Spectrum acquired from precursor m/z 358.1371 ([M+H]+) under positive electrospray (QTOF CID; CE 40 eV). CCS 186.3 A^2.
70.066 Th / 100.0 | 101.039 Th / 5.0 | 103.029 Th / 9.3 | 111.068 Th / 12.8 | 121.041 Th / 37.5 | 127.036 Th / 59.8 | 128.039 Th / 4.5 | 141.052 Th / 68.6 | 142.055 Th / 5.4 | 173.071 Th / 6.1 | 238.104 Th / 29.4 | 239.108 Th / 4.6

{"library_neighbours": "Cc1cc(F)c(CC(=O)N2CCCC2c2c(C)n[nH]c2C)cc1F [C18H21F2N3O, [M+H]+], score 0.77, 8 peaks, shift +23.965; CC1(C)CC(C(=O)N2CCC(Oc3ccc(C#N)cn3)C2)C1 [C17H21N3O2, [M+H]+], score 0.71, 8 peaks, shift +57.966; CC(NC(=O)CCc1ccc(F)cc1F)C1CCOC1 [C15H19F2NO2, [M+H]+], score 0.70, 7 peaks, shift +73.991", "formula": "C19H17F2N3O2", "precursor_ion": "C19H18F2N3O2+", "smiles": "N#Cc1ccc(OC2CCN(C(=O)CCc3ccc(F)cc3F)C2)nc1", "name": "6-({1-[3-(2,4-difluorophenyl)propanoyl]pyrrolidin-3-yl}oxy)pyridine-3-carbonitrile"}
